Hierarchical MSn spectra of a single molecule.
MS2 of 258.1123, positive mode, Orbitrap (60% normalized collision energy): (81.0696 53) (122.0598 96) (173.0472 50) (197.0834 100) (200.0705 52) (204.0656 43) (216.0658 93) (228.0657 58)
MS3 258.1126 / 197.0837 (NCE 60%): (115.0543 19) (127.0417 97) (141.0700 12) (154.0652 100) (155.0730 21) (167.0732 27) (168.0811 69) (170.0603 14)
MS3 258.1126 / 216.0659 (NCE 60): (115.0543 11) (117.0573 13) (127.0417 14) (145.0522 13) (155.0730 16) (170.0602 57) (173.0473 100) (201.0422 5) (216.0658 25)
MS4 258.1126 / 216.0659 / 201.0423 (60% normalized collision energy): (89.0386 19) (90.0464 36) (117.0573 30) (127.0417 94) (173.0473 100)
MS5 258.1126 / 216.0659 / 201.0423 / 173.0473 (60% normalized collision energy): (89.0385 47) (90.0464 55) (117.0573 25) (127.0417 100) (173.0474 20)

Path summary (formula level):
C15H16NO3+, minus C2H5O2 gives C13H11NO+
C15H16NO3+, minus C3H6 gives C12H10NO3+, minus CH3 gives C11H7NO3+, minus CO gives C10H7NO2+
Adduct	[M+H]+
Formula	C15H15NO3
Class	Quinolines and derivatives / Quinolones and derivatives
Smiles	[nH]1c(=O)c2c(c3cc(OC)ccc13)OC(C)(C)C=C2
Name	Haplamine
